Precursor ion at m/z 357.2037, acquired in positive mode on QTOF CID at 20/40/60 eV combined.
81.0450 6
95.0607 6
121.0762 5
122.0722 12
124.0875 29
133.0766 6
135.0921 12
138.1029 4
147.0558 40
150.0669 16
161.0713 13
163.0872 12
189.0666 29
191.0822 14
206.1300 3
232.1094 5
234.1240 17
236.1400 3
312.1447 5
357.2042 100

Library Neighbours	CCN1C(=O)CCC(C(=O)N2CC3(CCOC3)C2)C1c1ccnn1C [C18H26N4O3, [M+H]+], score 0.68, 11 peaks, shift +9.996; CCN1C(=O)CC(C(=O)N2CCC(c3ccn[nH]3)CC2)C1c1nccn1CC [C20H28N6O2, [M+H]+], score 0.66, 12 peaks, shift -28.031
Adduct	[M+H]+
Candidate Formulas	C18H24N6O2 (+1.0 ppm), C17H29ClN4O2 (-4.2 ppm), C15H30F2N2O3S (+5.3 ppm), C15H34ClN2O3P (-8.8 ppm), C17H31ClF2O3 (+9.7 ppm); 49 CHNOPSFCl formulas within 10 ppm
Formula	C18H24N6O2
Fragments	189.0666 C10H9N2O2+; 147.0558 C8H7N2O+; 124.0875 C6H10N3+
Groups	amide, lactam, imidazole, pyrazole
Smiles	CCN1C(=O)CCC(C(=O)N2CCn3cncc3C2)C1c1ccnn1C
